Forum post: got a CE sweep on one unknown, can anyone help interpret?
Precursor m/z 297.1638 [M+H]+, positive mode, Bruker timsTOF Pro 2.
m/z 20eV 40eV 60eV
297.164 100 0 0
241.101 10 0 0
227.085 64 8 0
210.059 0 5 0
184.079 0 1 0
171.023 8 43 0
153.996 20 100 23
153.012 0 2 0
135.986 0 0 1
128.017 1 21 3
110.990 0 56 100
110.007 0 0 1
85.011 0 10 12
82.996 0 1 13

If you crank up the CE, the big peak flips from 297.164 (C15H25N2O2S+) to 110.990 (C5H3OS+).
{"formula": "C15H24N2O2S", "smiles": "CC(C)CN(CC(C)(C)C)C(=O)c1ccc(C(N)=O)s1"}
